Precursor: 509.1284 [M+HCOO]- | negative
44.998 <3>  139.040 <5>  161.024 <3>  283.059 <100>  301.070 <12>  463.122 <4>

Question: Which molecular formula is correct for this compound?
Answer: C22H24O11
Question: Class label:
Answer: Organic oxygen compounds > Organooxygen compounds > Carbohydrates and carbohydrate conjugates
Question: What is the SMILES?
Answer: C1(CO)OC(OC2C=CC(O)(c3cc(=O)c4c(O)cc(OC)cc4o3)C=C2)C(O)C(O)C1O
Question: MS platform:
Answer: Orbitrap ID-X
Question: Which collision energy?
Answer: NCE 15%
